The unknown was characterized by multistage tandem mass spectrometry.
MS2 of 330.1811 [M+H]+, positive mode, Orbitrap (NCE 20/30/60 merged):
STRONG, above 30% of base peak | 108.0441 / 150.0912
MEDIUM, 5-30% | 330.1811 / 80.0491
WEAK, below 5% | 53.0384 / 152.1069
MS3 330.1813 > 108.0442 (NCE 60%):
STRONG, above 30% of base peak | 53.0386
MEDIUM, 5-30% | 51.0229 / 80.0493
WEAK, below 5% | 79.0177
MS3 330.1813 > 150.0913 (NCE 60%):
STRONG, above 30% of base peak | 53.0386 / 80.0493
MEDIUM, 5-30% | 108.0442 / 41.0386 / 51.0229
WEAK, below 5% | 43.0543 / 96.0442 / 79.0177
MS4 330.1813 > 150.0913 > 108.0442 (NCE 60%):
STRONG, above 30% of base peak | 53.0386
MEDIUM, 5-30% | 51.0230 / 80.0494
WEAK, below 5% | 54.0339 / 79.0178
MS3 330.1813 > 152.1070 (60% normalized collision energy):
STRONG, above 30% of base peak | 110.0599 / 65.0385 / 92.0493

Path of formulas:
C18H24N3O3+ -(C12H18N2O2)-> C6H6NO+
C18H24N3O3+ -(C9H12N2O2)-> C9H12NO+ -(C3H6)-> C6H6NO+
C18H24N3O3+ -(C9H10N2O2)-> C9H14NO+
- Molecular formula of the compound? C18H23N3O3
- Can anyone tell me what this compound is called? N-{1-[(6-PROPOXYPYRIDIN-3-YL)METHYL]PYRROLIDIN-3-YL}FURAN-3-CARBOXAMIDE
- Structure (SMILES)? CCCOc1ccc(CN2CCC(NC(=O)c3ccoc3)C2)cn1
